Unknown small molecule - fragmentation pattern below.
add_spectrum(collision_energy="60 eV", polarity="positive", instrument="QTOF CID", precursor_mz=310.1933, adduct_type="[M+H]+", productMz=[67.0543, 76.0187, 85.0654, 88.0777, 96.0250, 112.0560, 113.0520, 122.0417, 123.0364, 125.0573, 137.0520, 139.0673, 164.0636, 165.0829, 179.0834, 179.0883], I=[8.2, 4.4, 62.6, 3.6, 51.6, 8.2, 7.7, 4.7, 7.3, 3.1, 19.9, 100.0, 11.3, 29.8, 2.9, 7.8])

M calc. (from [M+H]+): 310.1933 - 1.0073 = 309.1860 Da
Note: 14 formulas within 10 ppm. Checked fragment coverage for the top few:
C17H28NO2P +0.8 ppm, 76%
C16H24FN3O2 +2.5 ppm, 99%
C11H27N5O3S +8.3 ppm, 95%
C11H27N5O3S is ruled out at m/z 113.0520, a fragment that C16H24FN3O2 explains as C5H6FN2+.
We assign C16H24FN3O2, which fits the MS/MS peaks best (+2.5 ppm; RDBE = 6).
Peak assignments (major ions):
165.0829 C9H10FN2+, loss of C7H15NO2
164.0636 C8H7FN3+, loss of C8H18O2
139.0673 C7H8FN2+, loss of C9H17NO2
137.0520 C7H6FN2+, loss of C9H19NO2
96.0250 C5H3FN+, loss of C11H22N2O2
85.0654 C5H9O+, loss of C11H16FN3O
67.0543 C5H7+, loss of C11H18FN3O2
For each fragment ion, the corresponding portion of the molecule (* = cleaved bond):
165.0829 *CCN(CC*)c1ccc(F)cn1
96.0250 *c1ccc(F)cn1
85.0654 *C1CCCCO1
So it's O(CCN1CCN(c2ccc(F)cn2)CC1)C1CCCCO1, which fits C16H24FN3O2.
